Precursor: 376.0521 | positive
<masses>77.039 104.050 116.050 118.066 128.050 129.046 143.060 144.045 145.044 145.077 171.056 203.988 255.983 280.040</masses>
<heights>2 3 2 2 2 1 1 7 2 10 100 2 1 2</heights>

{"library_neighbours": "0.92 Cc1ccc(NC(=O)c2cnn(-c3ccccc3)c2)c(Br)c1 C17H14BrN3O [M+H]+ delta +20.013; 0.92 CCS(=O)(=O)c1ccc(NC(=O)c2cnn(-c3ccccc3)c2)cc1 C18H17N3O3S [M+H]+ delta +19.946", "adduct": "[M+H]+", "formula": "C17H14ClN3O3S", "smiles": "CS(=O)(=O)c1cc(NC(=O)c2cnn(-c3ccccc3)c2)ccc1Cl", "instrument": "Bruker timsTOF Pro 2", "collision_energy": "40 eV", "ccs": "180.2"}
